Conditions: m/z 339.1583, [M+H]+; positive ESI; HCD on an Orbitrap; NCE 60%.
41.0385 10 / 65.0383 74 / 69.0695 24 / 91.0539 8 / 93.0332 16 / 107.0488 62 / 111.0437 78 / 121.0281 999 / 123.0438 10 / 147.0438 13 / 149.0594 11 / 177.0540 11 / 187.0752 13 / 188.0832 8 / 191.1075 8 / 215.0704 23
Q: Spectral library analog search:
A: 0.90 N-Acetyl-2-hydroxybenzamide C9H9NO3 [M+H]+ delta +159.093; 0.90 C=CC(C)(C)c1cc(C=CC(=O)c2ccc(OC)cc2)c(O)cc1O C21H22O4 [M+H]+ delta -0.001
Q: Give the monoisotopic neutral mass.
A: 338.1518
Q: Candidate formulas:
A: C19H24F2OS (-1.7 ppm), C21H22O4 (-2.3 ppm), C15H27ClO6 (+4.2 ppm), C14H28ClN2O3P (-4.7 ppm), C9H20ClFN10O (+4.8 ppm); 29 CHNOPSFCl formulas within 5 ppm
Q: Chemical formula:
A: C21H22O4
Q: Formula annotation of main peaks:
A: 121.0281 C7H5O2+, 107.0488 C7H7O+, 65.0383 C5H5+
Q: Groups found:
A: ketone; phenol; methoxy; benzene ring
Q: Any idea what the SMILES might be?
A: C=C(C)C(C)c1cc(C=CC(=O)c2ccc(O)cc2)c(OC)cc1O
Q: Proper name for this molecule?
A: Licochalcone E
Q: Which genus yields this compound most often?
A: Glycyrrhiza
